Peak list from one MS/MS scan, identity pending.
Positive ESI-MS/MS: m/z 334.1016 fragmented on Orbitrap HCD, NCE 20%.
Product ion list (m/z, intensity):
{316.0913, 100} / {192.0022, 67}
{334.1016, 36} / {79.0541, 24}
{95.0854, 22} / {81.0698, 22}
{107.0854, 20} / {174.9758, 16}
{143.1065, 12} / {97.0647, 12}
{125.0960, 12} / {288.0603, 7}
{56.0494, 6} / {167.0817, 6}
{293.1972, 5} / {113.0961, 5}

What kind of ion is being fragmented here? [M+H]+
Name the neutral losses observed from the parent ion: H2O (water) to 316.0913
Give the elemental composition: C15H18ClF2NO3
Canonical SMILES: O=C(NC(CCO)C1CCOCC1)c1cc(F)c(F)cc1Cl
